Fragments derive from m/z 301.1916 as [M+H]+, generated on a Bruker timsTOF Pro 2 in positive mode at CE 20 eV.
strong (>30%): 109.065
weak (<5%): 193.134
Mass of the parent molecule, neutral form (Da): 300.1838. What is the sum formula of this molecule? C18H24N2O2. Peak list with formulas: 109.065 C7H9O+. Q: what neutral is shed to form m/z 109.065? C11H16N2O. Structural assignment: CCc1ccc(CNc2ccccc2N2CCC(O)CC2)o1.
